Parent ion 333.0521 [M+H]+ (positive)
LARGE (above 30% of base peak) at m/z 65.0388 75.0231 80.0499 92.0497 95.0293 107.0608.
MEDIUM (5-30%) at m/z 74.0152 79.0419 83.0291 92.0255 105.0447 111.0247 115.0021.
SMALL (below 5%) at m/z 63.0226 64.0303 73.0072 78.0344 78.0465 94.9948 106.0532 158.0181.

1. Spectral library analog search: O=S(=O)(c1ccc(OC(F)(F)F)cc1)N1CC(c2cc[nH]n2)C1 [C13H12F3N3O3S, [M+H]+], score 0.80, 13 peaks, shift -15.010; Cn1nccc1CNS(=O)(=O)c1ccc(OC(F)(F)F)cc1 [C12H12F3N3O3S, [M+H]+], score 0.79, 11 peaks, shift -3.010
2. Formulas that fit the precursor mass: C15H15ClF2O2S (-0.3 ppm), C13H11F3N2O3S (+1.7 ppm), C10H19Cl2N2O4P (-3.4 ppm), C18H17ClS2 (-3.6 ppm), C16H8N6OS (-9.7 ppm); 111 CHNOPSFCl formulas within 10 ppm
3. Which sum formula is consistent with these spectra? C13H11F3N2O3S
4. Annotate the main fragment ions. 107.0608 C6H7N2+; 92.0497 C6H6N+; 80.0499 C5H6N+; 75.0231 C6H3+; 65.0388 C5H5+
5. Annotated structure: O=S(=O)(NCc1ccccn1)c1ccccc1OC(F)(F)F
6. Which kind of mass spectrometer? Bruker timsTOF Pro 2
7. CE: 60 eV
8. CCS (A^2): 163.3
